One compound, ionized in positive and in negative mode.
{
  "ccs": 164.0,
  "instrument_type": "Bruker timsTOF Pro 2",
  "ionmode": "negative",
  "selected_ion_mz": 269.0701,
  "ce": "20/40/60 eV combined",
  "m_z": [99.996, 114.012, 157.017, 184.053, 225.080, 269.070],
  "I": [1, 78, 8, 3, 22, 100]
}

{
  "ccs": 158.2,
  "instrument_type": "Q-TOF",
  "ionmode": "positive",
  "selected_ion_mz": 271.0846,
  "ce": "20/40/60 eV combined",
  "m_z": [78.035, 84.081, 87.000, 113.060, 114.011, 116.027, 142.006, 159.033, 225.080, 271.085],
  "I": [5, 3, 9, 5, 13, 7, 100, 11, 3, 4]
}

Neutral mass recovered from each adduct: 270.0774 from 269.0701 as [M-H]-; 270.0773 from 271.0846 as [M+H]+.
{"formula": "C12H15ClN2O3", "fragments": "from the [M-H]- precursor, 225.080 C11H14ClN2O-; 157.017 C6H6ClN2O-; 114.012 C5H5ClN-", "smiles": "Cn1cc(Cl)cc1C(=O)NC(C)(C(=O)O)C1CC1"}
